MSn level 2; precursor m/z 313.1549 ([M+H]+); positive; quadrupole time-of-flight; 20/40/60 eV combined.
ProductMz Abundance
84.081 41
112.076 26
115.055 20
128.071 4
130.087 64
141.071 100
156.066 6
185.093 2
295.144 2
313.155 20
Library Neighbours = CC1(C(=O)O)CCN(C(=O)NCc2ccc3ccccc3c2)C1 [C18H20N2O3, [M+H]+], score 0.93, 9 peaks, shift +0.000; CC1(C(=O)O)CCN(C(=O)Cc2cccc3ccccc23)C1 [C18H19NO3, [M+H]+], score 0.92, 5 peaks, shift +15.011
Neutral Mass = 312.1474
Formula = C18H20N2O3
Smiles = O=C(O)C1CCCN(C(=O)NCc2ccc3ccccc3c2)C1
